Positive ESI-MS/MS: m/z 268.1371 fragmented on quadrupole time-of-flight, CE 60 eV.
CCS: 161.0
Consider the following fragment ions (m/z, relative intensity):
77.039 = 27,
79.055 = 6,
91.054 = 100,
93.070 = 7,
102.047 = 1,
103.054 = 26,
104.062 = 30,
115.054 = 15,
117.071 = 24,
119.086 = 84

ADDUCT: [M+H]+
FORMULA: C14H21NO2S
SMILES: Cc1ccc(C)c(CN(C)C2CCS(=O)(=O)C2)c1
